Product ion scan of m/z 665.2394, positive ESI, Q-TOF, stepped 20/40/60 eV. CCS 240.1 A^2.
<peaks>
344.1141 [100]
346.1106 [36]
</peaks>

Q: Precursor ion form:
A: [2M+Na]+
Q: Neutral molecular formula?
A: C16H20ClN3O2
